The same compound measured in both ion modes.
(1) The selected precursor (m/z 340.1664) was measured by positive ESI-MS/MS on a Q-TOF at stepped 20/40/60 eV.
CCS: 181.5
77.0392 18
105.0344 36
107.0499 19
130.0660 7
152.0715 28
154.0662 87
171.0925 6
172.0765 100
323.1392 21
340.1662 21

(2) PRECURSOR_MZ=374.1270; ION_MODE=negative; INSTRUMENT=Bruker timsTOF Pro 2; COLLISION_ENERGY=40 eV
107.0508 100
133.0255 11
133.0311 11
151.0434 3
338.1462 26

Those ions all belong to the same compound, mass 339.1591 from 340.1664 as [M+H]+, 339.1576 from 374.1270 as [M+Cl]-.
Formula: C19H21N3O3
Fragments: from the [M+Cl]- precursor, 133.0311 C8H5O2-, 107.0508 C7H7O-
Smiles: NC(=O)c1ccccc1N1CCC(NC(=O)Cc2ccccc2O)C1
Name: 2-{3-[2-(2-hydroxyphenyl)acetamido]pyrrolidin-1-yl}benzamide
